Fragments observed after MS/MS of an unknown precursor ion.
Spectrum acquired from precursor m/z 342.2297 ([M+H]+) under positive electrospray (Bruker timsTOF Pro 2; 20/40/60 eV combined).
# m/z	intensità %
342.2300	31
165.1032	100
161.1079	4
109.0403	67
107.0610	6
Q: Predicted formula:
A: C19H27N5O
Q: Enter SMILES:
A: CCCCn1cc(C(=O)NC2CCN(c3ccccn3)CC2)c(C)n1
